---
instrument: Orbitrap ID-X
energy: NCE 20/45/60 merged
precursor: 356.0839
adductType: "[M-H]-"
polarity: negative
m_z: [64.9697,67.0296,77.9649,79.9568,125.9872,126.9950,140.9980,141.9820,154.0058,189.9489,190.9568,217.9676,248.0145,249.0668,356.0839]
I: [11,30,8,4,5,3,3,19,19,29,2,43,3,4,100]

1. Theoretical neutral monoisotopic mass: 357.0914
2. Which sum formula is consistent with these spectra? C15H20ClN3O3S
3. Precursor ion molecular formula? C15H19ClN3O3S-
4. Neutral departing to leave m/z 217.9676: C8H14N2
5. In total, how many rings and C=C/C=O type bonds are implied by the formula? 7
6. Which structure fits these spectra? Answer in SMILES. CCCOc1cc(S(=O)(=O)NCCCn2ccnc2)ccc1Cl
